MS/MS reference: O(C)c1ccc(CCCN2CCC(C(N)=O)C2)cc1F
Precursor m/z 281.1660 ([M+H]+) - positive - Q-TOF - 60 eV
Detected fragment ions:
```
77.0396 <25%>
82.0656 <4%> C5H8N+
83.0299 <6%> C5H4F+
84.0811 <8%> C5H10N+
91.0548 <8%>
95.0294 <4%> C6H4F+
96.0378 <23%> C6H5F+
98.0614 <2%> C5H8NO+
105.0342 <16%>
109.0451 <26%> C7H6F+
124.0325 <9%> C7H5FO+
139.0563 <100%> C8H8FO+
```
